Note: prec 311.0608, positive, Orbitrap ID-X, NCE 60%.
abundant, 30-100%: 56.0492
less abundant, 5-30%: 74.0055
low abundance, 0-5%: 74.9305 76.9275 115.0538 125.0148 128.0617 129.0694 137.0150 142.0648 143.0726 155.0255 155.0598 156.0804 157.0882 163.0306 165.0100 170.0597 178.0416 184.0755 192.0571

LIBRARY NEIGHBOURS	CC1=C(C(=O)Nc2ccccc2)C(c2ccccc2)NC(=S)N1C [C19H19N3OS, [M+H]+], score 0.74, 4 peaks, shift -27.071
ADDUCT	[M+H]+
FORMULA	C14H15ClN2O2S
SMILES	COC(=O)C1=C(C)N(C)C(=S)NC1c1ccccc1Cl
